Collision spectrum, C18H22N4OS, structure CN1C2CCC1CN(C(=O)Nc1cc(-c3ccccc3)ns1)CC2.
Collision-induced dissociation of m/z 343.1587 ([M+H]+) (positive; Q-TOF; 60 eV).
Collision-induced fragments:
|Product m/z|Rel. Int. [%]|
|:---|:---|
|77.0390|11|
|79.0545|31|
|81.0705|31|
|82.0659|14|
|94.0652|9|
|96.0815|19|
|98.0972|18|
|99.0560|27|
|99.9856|24|
|111.0561|40|
|113.0718|19|
|113.1084|15|
|121.0114|11|
|125.0717|17|
|141.1393|22|
|148.0225|10|
|152.0955|9|
|160.0226|16|
|167.1188|30|
|203.0284|100|
CCS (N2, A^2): 188.8
